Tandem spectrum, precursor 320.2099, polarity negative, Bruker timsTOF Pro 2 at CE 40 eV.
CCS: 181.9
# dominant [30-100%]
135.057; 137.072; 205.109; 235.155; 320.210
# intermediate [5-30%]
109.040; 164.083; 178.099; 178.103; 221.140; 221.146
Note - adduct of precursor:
[M-H]-
What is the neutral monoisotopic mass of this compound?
321.2165
Product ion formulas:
135.057 C7H7N2O-
Which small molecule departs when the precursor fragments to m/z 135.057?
C9H19N3O
So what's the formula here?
C16H27N5O2
Canonical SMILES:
Oc1cc(C)nc(C(C)N2CCN(CC(=O)NC(C)C)CC2)n1
Identity:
2-{4-[1-(4-hydroxy-6-methylpyrimidin-2-yl)ethyl]piperazin-1-yl}-N-(propan-2-yl)acetamide
